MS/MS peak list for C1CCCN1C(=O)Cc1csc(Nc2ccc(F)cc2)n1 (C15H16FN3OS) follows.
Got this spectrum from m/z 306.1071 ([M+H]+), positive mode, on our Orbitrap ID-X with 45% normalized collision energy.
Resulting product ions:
big peaks [over 30%]:
72.0807, 207.0390
mid-size peaks [5 to 30%]:
55.0543, 98.0600, 235.0340, 306.1077
